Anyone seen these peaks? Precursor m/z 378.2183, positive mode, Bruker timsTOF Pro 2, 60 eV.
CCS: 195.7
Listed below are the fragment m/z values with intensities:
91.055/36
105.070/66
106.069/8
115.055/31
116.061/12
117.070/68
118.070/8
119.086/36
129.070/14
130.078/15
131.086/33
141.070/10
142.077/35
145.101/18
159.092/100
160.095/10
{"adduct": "[M+H]+", "neutral_mass": "377.2103", "precursor_ion": "C23H28N3O2+", "formula": "C23H27N3O2", "rdbe": "12", "smiles": "C(=O)(NCc1nc2cc(C)ccc2n1C)C1(c2ccccc2C)CCOCC1"}
